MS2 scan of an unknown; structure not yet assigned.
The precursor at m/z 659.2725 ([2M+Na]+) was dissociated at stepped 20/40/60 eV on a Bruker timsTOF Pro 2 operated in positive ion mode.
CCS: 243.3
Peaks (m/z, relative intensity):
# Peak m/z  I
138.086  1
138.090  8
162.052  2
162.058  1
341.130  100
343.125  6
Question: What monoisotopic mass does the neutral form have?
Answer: 318.1402
Question: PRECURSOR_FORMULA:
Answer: C34H44N4NaO4S2+
Question: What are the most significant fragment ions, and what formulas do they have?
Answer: 138.090 C6H13NNaO+
Question: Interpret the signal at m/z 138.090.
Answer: C6H13NNaO+
Question: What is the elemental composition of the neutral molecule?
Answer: C17H22N2O2S
Question: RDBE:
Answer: 8
Question: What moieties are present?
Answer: alcohol, urea, benzene ring, thiophene
Question: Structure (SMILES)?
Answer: C(=O)(NCCc1csc2ccccc12)N(C)CC(O)C1CC1
Question: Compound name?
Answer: 1-[2-(1-benzothiophen-3-yl)ethyl]-3-(2-cyclopropyl-2-hydroxyethyl)-3-methylurea
